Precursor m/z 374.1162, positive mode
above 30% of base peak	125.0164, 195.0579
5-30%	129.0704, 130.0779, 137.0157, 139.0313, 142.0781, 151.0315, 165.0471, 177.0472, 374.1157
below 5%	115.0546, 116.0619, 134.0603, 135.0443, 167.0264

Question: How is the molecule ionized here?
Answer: [M+H]+
Question: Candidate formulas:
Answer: C20H20ClNO4 (+2.2 ppm), C16H13F2N7O2 (-2.6 ppm), C14H20F4NO4P (+6.2 ppm); 117 CHNOPSFCl formulas within 10 ppm
Question: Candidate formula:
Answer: C20H20ClNO4
Question: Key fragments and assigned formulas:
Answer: 195.0579 C11H12ClO+, 165.0471 C10H10Cl+, 139.0313 C8H8Cl+, 137.0157 C8H6Cl+, 125.0164 C7H6Cl+
Question: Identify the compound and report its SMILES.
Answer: C1COCCC1(C(=O)NCc1ccc(C(=O)O)cc1)c1ccc(Cl)cc1
Question: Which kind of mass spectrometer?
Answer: Bruker timsTOF Pro 2
Question: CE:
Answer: 20/40/60 eV combined
Question: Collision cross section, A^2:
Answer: 187.0
